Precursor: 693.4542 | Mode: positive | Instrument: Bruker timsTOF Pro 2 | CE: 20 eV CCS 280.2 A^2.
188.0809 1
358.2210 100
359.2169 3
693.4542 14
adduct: [2M+Na]+
formula: C17H29N5O2
groups: tertiary amine, urea, morpholine, pyrrolidine, pyrazole
name: N-(1-tert-butyl-1H-pyrazol-4-yl)-3-[(morpholin-4-yl)methyl]pyrrolidine-1-carboxamide
smiles: CC(C)(C)n1cc(NC(=O)N2CCC(CN3CCOCC3)C2)cn1
